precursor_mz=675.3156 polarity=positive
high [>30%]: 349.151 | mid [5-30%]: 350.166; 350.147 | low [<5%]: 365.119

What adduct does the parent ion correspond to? [2M+Na]+
Molecular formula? C19H22N2O3
Instrument: Bruker timsTOF Pro 2
Energy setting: 20 eV
CCS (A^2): 271.8
